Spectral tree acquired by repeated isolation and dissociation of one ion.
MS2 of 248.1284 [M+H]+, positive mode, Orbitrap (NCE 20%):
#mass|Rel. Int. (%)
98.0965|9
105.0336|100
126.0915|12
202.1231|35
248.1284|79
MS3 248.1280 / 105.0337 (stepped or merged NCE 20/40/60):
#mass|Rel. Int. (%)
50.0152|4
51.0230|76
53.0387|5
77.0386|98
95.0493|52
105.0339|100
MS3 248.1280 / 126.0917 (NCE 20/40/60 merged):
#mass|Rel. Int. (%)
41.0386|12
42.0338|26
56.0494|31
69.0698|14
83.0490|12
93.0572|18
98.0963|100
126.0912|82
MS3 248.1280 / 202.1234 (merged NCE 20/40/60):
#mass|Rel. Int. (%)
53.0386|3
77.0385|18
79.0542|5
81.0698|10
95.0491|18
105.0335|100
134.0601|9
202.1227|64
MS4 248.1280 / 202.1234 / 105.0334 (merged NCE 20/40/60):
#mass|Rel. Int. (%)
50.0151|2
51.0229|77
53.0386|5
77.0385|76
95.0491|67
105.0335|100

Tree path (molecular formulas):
C14H18NO3+, minus C7H13NO2 gives C7H5O+
C14H18NO3+, minus C7H6O2 gives C7H12NO+
C14H18NO3+, minus CH2O2 gives C13H16NO+, minus C6H11N gives C7H5O+
Write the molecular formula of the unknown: C14H17NO3
Propose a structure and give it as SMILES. C1(C)(C(=O)O)CCN(C(=O)c2ccccc2)CC1
